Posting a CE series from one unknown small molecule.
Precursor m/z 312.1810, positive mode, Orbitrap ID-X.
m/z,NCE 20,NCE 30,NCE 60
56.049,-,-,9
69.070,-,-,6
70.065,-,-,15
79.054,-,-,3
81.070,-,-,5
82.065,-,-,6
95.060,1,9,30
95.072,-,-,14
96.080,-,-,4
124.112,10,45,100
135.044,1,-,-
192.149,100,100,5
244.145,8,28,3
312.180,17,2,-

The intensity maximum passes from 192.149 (C11H18N3+) at low energy to 124.112 (C8H14N+) at high energy.
Give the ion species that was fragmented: [M+H]+. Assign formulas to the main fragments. 244.145 C14H18N3O+; 192.149 C11H18N3+; 124.112 C8H14N+; 95.072 C6H9N+; 95.060 C5H7N2+; 70.065 C4H8N+. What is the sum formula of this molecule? C17H21N5O. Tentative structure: N#Cc1ccnc(OCC2CCN(CCn3cccn3)CC2)c1.
